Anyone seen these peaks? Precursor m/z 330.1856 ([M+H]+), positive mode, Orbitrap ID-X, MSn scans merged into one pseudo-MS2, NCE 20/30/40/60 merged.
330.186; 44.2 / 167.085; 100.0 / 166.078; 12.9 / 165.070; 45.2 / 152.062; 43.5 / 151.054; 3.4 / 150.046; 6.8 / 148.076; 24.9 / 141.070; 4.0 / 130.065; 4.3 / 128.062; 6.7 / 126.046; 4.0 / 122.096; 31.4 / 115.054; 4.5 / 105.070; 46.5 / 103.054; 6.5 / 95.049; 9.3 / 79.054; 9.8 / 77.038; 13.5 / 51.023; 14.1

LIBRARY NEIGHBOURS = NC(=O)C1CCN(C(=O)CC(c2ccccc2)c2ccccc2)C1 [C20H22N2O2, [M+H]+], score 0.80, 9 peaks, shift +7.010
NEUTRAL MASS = 329.1780
CANDIDATE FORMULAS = C23H23NO (+1.1 ppm), C15H27N3O3S (+3.1 ppm), C13H29F2N3S2 (+3.7 ppm); 15 CHNOPSFCl formulas within 5 ppm
FORMULA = C23H23NO
GROUPS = amide; benzene ring
SMILES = O=C(CC(c1ccccc1)c1ccccc1)NCCc1ccccc1
